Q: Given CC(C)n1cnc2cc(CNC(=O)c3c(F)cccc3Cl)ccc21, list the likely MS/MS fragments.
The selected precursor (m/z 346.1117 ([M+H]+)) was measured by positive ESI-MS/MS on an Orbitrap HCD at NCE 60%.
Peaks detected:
{119.060, 4} (C7H7N2+),
{121.039, 2},
{131.060, 100} (C8H7N2+),
{132.068, 7} (C8H8N2+),
{141.014, 2},
{156.985, 6} (C7H3ClFO+),
{184.056, 3},
{304.065, 15} (C15H12ClFN3O+)
